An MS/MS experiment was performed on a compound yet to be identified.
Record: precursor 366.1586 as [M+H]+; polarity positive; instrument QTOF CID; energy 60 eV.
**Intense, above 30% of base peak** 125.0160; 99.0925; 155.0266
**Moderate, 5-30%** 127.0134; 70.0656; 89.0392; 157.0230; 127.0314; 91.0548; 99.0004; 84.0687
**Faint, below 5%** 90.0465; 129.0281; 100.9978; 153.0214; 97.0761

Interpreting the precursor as [M+H]+ gives M = 366.1586 - 1.0073, i.e. 365.1513 Da.
Elemental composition C18H24ClN3O3 (+1.9 ppm, RDBE 8), picked from 73 formulas within 10 ppm.
Diagnostic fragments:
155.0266 C8H8ClO+, loss of C10H17N3O2
127.0314 C7H8Cl+, loss of C11H17N3O3
125.0160 C7H6Cl+, loss of C11H19N3O3; chlorobenzyl
99.0925 C5H11N2+, loss of C13H14ClNO3
91.0548 C7H7+, loss of C11H18ClN3O3; benzyl/tropylium
89.0392 C7H5+, loss of C11H20ClN3O3
70.0656 C4H8N+, loss of C14H17ClN2O3
These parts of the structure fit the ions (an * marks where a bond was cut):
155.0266 *Cc1cc(Cl)ccc1OC
127.0314 *Cc1cc(Cl)ccc1*
125.0160 *Cc1cc(Cl)ccc1*
99.0925 *CN1CCN(*)CC1
Our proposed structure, c1cc(OC)c(CC(=O)N2CCN(CC(=O)NC3CC3)CC2)cc1Cl, matches the formula C18H24ClN3O3.
